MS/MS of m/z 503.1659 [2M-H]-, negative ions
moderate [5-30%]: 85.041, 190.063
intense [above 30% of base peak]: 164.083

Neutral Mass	252.0859
Formula	C10H12N4O4
Fragments	190.063 C9H8N3O2-; 164.083 C8H10N3O-; 85.041 C3H5N2O-
Rdbe	7
Smiles	NC(=O)NCCNC(=O)c1cccc(C(=O)O)n1
Instrument	Bruker timsTOF Pro 2
Collision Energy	60 eV
Ccs	209.9
